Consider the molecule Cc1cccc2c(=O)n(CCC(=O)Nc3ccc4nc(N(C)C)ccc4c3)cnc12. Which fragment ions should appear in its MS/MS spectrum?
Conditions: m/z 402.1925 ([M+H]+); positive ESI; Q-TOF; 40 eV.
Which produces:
BEGIN PEAKS
(161.0715,280) C9H9N2O+
(188.1183,53) C11H14N3+
(189.1016,23) C11H13N2O+
(199.0862,40) C12H11N2O+
(215.0817,60) C12H11N2O2+
(227.1057,71)
(242.1290,1000) C14H16N3O+
(402.1929,22) C23H24N5O2+
END PEAKS
CCS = 206.4
